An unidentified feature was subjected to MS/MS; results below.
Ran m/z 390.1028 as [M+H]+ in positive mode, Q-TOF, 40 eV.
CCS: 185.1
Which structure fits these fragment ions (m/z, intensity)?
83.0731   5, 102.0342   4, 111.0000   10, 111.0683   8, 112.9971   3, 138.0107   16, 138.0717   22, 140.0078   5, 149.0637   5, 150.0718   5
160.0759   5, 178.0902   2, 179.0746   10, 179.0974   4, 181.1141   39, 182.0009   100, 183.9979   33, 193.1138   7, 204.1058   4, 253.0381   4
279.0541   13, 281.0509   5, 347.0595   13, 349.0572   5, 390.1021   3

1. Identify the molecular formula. C19H17ClFN3O3
2. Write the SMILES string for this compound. O=c1oc2cc(Cl)ccc2n1CC(=O)N1CCN(c2ccccc2F)CC1
